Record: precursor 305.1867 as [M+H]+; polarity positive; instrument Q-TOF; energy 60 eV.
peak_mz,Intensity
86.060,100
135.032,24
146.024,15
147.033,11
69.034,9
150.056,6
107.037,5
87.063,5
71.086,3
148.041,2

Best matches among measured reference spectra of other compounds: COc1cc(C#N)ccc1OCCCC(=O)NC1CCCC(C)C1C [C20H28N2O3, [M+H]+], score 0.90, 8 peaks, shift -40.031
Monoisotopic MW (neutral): 304.1787
What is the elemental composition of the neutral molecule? C17H24N2O3
Annotated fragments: 150.056 C8H8NO2+, 147.033 C8H5NO2+, 146.024 C8H4NO2+, 135.032 C7H5NO2+, 107.037 C6H5NO+, 86.060 C4H8NO+, 71.086 C5H11+, 69.034 C4H5O+
Can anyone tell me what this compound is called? 4-(4-cyano-2-methoxyphenoxy)-N-(2-methylbutan-2-yl)butanamide
What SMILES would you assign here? CCC(C)(C)NC(=O)CCCOc1ccc(C#N)cc1OC
